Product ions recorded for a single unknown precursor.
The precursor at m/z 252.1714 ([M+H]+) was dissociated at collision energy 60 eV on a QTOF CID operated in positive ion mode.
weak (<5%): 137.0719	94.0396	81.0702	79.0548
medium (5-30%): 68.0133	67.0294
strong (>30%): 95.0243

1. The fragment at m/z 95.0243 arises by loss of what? C9H19NO
2. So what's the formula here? C13H21N3O2
3. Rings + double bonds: 5
4. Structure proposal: C(=O)(NCC1CCCC1O)c1cn(C(C)C)cn1
